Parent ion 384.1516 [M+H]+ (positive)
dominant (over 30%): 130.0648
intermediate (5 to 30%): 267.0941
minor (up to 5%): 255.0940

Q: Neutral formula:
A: C21H19F2N3O2
Q: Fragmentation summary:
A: 267.0941 C13H13F2N2O2+; 130.0648 C9H8N+
Q: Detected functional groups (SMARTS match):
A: amide, lactam, benzene ring, indole, aryl fluoride
Q: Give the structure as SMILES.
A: CN(Cc1cc2ccccc2[nH]1)C(=O)C1CC(=O)N(c2c(F)cccc2F)C1
Q: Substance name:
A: 1-(2,6-difluorophenyl)-N-[(1H-indol-2-yl)methyl]-N-methyl-5-oxopyrrolidine-3-carboxamide
Q: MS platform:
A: Orbitrap ID-X
Q: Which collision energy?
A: NCE 20
